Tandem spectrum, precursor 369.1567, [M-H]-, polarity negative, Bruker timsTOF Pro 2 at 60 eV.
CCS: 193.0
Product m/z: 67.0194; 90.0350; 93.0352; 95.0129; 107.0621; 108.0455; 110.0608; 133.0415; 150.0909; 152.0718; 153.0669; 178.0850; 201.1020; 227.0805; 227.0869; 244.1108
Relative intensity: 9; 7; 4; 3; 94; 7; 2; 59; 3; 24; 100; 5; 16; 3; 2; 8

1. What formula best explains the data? C19H22N4O4
2. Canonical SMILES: C(=O)(c1ccco1)N1CCCCC1C(=O)Nc1cccc(NC(=O)NC)c1
